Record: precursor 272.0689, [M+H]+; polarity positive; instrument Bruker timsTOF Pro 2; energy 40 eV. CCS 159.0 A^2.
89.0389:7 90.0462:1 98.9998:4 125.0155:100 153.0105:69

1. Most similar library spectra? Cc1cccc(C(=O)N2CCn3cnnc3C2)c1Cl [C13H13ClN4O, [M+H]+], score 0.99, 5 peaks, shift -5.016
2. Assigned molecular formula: C12H14ClNO4
3. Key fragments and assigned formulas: 153.0105 C8H6ClO+; 125.0155 C7H6Cl+; 89.0389 C7H5+
4. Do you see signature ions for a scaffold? 125.0155 = chlorobenzyl
5. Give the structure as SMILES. Cc1c(Cl)cccc1C(=O)NCC(C)(O)C(=O)O
